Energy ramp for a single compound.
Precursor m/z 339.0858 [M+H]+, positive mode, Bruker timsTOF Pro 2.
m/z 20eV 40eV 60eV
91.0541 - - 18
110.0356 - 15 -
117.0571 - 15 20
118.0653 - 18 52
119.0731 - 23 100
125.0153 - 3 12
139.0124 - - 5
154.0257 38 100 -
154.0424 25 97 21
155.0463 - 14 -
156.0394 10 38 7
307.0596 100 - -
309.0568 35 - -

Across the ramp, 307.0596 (C13H12ClN4O3+) is the base peak at the low end and 119.0731 (C8H9N+) at the high end.
Q: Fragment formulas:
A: 307.0596 C13H12ClN4O3+, 154.0424 C8H9ClN+, 125.0153 C7H6Cl+, 119.0731 C8H9N+, 118.0653 C8H8N+, 117.0571 C8H7N+, 110.0356 C4H4N3O+, 91.0541 C7H7+
Q: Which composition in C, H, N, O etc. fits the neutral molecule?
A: C14H15ClN4O4
Q: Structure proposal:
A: COC(CNC(=O)c1n[nH]c(C)c1[N+](=O)[O-])c1cccc(Cl)c1
